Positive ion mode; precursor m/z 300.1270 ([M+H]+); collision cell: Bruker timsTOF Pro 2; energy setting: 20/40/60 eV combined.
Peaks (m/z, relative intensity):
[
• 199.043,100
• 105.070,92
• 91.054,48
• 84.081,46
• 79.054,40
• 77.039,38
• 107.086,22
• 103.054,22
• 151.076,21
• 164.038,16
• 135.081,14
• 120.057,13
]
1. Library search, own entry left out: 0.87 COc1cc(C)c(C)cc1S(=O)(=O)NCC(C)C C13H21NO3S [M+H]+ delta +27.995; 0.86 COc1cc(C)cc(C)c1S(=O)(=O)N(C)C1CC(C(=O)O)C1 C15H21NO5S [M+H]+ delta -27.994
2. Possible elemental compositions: C13H19FN3O2P (-0.6 ppm), C12H15F2N5O2 (+1.1 ppm), C14H21NO4S (+2.0 ppm), C11H23Cl2N3O2 (+10.0 ppm); 28 CHNOPSFCl formulas within 10 ppm
3. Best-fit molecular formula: C14H21NO4S
4. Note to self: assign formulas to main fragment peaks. 199.043 C9H11O3S+; 105.070 C8H9+; 91.054 C7H7+
5. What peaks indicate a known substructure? 77.039 = phenyl
6. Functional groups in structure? methoxy; sulfonamide; benzene ring
7. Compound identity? 2-methoxy-4,5-dimethyl-N-[(oxolan-2-yl)methyl]benzene-1-sulfonamide
8. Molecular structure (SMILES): COc1cc(C)c(C)cc1S(=O)(=O)NCC1CCCO1
